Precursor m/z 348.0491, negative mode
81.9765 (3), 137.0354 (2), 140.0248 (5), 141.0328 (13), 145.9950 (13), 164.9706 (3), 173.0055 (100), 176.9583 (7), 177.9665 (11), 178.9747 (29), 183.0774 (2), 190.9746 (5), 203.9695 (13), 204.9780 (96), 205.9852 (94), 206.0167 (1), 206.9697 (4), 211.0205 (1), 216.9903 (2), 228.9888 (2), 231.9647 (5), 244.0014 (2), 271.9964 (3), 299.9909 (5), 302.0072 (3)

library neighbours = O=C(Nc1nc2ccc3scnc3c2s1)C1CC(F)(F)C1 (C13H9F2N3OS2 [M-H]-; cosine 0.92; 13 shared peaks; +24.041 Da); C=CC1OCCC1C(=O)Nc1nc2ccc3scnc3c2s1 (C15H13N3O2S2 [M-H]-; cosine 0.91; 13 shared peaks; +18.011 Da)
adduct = [M-H]-
candidate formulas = C12H8FN7O5 (-2.1 ppm), C15H15N3O3S2 (+2.6 ppm), C11H11F3N5O3P (+3.5 ppm), C15H15F4NS2 (-5.2 ppm), C10H20ClNO8S (-9.9 ppm); 108 CHNOPSFCl formulas within 10 ppm
formula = C15H15N3O3S2
smiles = CCOC1(C(=O)Nc2nc3ccc4scnc4c3s2)CCOC1
instrument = Bruker timsTOF Pro 2
collision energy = 60 eV
ccs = 183.1
